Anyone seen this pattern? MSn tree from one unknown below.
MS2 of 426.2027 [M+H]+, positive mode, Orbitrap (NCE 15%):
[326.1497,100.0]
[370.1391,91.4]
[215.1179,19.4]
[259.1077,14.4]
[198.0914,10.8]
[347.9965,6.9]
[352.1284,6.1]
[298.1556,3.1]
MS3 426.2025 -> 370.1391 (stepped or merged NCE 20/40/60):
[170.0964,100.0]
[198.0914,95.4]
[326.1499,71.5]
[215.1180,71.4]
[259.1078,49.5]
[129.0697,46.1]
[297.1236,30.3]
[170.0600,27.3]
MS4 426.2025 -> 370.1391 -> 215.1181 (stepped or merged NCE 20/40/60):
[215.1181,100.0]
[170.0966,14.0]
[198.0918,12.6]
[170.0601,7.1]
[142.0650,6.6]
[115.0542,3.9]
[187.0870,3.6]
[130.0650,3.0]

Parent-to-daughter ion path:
C23H28N3O5+ -(C4H8)-> C19H20N3O5+ -(C6H5NO4)-> C13H15N2O+
Question: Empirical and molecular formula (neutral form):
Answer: C23H27N3O5
Question: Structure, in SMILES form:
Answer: CC(C)(C)OC(=O)NCCCC#Cc1cccc2c1CN(C1CCC(=O)NC1=O)C2=O
